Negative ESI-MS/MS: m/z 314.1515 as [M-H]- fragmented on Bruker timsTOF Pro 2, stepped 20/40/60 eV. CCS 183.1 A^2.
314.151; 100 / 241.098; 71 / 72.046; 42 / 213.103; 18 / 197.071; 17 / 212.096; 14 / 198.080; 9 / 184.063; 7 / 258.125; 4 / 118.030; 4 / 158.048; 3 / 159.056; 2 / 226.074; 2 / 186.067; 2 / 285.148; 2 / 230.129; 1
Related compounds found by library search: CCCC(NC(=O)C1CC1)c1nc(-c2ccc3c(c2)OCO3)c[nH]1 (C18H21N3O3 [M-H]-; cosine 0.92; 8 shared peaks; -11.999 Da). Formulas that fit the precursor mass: C17H21N3O3 (+1.5 ppm), C13H25F3NO2P (+4.0 ppm), C10H26FN5OS2 (+7.9 ppm), C12H19F2N7O (-10.0 ppm); 34 CHNOPSFCl formulas within 10 ppm. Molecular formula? C17H21N3O3. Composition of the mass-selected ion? C17H20N3O3-. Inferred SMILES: CCCC(NC(=O)CC)c1nc(-c2ccc3c(c2)OCO3)c[nH]1.
